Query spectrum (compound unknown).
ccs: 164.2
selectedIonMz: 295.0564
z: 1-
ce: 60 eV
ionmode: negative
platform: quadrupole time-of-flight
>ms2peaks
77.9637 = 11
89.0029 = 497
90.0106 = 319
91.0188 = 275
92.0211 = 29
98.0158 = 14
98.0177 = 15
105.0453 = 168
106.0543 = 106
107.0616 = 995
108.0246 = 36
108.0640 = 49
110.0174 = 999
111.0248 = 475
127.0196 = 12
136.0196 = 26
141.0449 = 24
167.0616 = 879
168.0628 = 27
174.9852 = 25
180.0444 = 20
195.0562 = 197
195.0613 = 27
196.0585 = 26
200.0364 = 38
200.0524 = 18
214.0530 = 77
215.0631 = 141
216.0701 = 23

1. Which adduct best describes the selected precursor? [M-H]-
2. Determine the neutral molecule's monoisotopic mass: 296.0631
3. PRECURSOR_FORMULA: C13H12FN2O3S-
4. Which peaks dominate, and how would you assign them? 111.0248 C6H4FO-; 110.0174 C6H3FO-; 107.0616 C6H7N2-; 90.0106 C6H2O-; 89.0029 C6HO-
5. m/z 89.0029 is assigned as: C6HO-
6. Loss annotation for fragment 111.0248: C7H8N2O2S
7. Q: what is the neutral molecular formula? C13H13FN2O3S
8. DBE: 8
9. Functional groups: methoxy; aniline nitrogen; sulfonamide; benzene ring; pyridine; aryl fluoride
10. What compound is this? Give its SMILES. COc1cc(S(=O)(=O)Nc2ccc(C)nc2)ccc1F
